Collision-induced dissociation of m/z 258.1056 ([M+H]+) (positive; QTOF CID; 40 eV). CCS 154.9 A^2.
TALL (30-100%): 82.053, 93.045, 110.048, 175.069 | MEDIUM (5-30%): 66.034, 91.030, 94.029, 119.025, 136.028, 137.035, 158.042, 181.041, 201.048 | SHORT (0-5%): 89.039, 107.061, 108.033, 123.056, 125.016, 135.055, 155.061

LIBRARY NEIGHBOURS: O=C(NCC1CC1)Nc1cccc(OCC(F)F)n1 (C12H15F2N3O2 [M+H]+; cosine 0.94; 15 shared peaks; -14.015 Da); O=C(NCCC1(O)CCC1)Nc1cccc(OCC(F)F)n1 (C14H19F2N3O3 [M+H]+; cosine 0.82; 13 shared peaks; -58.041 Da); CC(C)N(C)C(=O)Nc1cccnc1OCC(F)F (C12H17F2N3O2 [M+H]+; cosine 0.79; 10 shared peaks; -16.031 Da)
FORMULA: C11H13F2N3O2
FRAGMENTS: 201.048 C8H7F2N2O2+, 175.069 C7H9F2N2O+, 158.042 C7H6F2NO+, 93.045 C5H5N2+, 82.053 C4H6N2+
RDBE: 6
SMILES: C=CCNC(=O)Nc1cccc(OCC(F)F)n1
NAME: 1-[6-(2,2-difluoroethoxy)pyridin-2-yl]-3-(prop-2-en-1-yl)urea
